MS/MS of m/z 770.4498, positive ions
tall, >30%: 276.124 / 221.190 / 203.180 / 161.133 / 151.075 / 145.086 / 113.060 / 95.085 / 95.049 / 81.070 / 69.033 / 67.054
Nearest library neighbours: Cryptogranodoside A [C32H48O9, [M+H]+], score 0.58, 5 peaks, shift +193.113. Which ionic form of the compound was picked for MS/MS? [M+H]+. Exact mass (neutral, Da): 769.4401. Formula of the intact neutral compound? C43H63NO11. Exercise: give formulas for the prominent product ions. 151.075 C9H11O2+, 145.086 C7H13O3+, 113.060 C6H9O2+, 69.033 C4H5O+, 67.054 C5H7+. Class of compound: Phenylpropanoids and polyketides > Macrolides and analogues > Milbemycins. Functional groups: lactone, alcohol, methoxy. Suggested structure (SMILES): COC1CC(OC2C(C)=CCC3CC(CC4(CCC(C)C(C5CCCCC5)O4)O3)OC(=O)C3C=C(C)C(=NO)C4OCC(=CC=CC2C)C34O)OC(C)C1O. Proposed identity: selamectin. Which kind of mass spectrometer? Orbitrap ID-X. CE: stepped or merged NCE 20/30/60.
